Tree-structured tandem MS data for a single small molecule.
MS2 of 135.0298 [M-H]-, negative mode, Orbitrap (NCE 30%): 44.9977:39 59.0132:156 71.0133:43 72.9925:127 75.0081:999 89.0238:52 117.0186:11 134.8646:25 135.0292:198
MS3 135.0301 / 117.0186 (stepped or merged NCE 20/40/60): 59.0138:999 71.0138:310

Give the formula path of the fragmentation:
C4H7O5-, minus H2O gives C4H5O4-
Formula: C4H8O5
Smiles: C(O)C(O)C(O)C(=O)O
Name: L-threonic acid
